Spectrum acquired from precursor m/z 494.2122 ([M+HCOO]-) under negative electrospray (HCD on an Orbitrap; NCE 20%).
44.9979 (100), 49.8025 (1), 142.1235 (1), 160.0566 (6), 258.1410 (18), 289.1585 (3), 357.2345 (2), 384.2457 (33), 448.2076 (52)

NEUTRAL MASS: 449.2148
CANDIDATE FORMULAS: C20H36ClF4NOS (-0.5 ppm), C23H32FN3O3S (-1.9 ppm), C23H35ClF3NS (+2.0 ppm), C16H38ClFN5O2PS (-3.7 ppm); 74 CHNOPSFCl formulas within 5 ppm
FORMULA: C23H32FN3O3S
FRAGMENTS: 448.2076 C23H31FN3O3S-; 384.2457 C23H31FN3O-; 258.1410 C15H17FN3-
NAME: 1-{4-[5-(4-FLUOROPHENYL)-4-METHYL-1,1-DIOXIDO-3-ISOTHIAZOLYL]-1,4-DIAZEPAN-1-YL}-2-PROPYL-1-PENTANONE
SMILES: CCCC(CCC)C(=O)N1CCCN(C2=NS(=O)(=O)C(c3ccc(F)cc3)=C2C)CC1
